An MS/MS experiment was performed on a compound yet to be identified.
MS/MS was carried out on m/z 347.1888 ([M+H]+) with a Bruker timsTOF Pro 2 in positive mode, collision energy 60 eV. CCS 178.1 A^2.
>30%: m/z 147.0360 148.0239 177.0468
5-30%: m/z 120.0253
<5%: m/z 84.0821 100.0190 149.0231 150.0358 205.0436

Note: [M+H]+ assumed; M = 347.1888 - 1.0073 = 346.1815 Da.
Exam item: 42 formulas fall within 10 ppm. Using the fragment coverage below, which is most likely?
C19H27N2O2P +1.5 ppm, 75%
C18H23FN4O2 +2.9 ppm, 80%
C18H26N4OS -3.5 ppm, 69%
C13H26N6O3S +8.1 ppm, 51%
C23H23FN2 -8.7 ppm, 79%
Explained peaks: C18H23FN4O2 ties C23H23FN2. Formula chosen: C18H23FN4O2 (+2.9 ppm, RDBE 9).
My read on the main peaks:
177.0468 C9H6FN2O+, loss of C9H18N2O
147.0360 C8H4FN2+, loss of C10H20N2O2
Bond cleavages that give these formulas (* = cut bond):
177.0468 *Cn1cnc2ccc(F)cc2c1=O
With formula C18H23FN4O2, the structure that explains the spectrum is CC(CNC(=O)Cn1cnc2ccc(F)cc2c1=O)CN1CCCC1.
